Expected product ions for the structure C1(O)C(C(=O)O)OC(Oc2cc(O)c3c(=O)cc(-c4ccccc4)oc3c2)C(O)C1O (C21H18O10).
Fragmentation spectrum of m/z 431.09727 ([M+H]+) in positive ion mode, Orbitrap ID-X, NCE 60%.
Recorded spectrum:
Mass	I	assignment
153.01828	0.07	C7H5O4+
255.06532	1.00	C15H11O4+
